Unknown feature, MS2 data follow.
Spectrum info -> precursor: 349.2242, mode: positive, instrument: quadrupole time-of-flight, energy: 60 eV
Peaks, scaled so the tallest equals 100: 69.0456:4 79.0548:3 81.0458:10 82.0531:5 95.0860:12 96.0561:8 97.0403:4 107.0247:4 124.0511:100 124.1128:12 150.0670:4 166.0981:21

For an [M+H]+ ion, the uncharged species has mass 349.2242 - 1.0073 = 348.2169 Da.
Of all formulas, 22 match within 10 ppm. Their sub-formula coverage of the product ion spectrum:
C18H28N4O3 +2.2 ppm, 100%
C16H25FN8 -4.9 ppm, 100%
C14H24N10O +10.0 ppm, 100%
The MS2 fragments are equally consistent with C18H28N4O3 and with C16H25FN8; C18H28N4O3 is the formula (+2.2 ppm, RDBE 7).
Main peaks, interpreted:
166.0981 C8H12N3O+, loss of C10H17NO2
150.0670 C7H8N3O+, loss of C11H21NO2
124.1128 C8H14N+, loss of C10H15N3O3
124.0511 C5H6N3O+, loss of C13H23NO2
96.0561 C4H6N3+, loss of C14H23NO3
95.0860 C7H11+, loss of C11H18N4O3
82.0531 C4H6N2+, loss of C14H23N2O3
81.0458 C4H5N2+, loss of C14H24N2O3
69.0456 C3H5N2+, loss of C15H24N2O3
Bond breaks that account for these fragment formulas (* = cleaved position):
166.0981 *C(=O)Nc1cn(C)nc1C(C)C
124.1128 *N1CC2CCCCC2(*)C1
124.0511 *C(=O)Nc1cn(C)nc1*
96.0561 *Nc1cn(C)nc1*
Pretty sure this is COC(=O)C12CCCCC1CN(C(=O)Nc1cn(C)nc1C(C)C)C2 - formula checks out as C18H28N4O3.
